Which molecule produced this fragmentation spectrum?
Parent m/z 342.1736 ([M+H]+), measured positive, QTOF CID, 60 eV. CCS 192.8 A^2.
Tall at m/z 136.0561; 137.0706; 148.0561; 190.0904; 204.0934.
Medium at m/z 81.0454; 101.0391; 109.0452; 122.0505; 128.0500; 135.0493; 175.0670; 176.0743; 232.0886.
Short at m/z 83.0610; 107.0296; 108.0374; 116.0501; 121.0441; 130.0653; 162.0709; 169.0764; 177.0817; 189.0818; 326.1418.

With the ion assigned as [M+H]+, the free molecule has mass 342.1736 - 1.0073 = 341.1663.
The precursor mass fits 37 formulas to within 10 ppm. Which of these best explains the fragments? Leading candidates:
C15H21F2N5O2 0.0 ppm, 94%
C16H25FN3O2P -1.5 ppm, 97%
C18H20FN5O +3.3 ppm, 97%
C15H24FN5OS -6.6 ppm, 97%
C13H23N7O2S +8.6 ppm, 92%
Fragment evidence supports C18H20FN5O and C16H25FN3O2P equally; accepted formula C18H20FN5O at +3.3 ppm with RDBE 11.
Major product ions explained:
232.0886 C12H11FN3O+, loss of C6H10N2
204.0934 C11H11FN3+, loss of C7H10N2O
190.0904 C11H11FN2+, loss of C7H10N3O
175.0670 C10H8FN2+, loss of C8H13N3O
137.0706 C7H9N2O+, loss of C11H12FN3
136.0561 C8H7FN+, loss of C10H14N4O
109.0452 C7H6F+, loss of C11H15N5O; fluorobenzyl
Bond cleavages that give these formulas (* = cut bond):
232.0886 *C(=O)NCc1ccc(-n2ccnc2C)c(F)c1
204.0934 *NCc1ccc(-n2ccnc2C)c(F)c1
190.0904 *Cc1ccc(-n2ccnc2C)c(F)c1
175.0670 *c1ccc(-n2ccnc2C)c(F)c1
Verdict: CCc1c(C(=O)NCc2ccc(-n3ccnc3C)c(F)c2)cnn1C (formula C18H20FN5O).
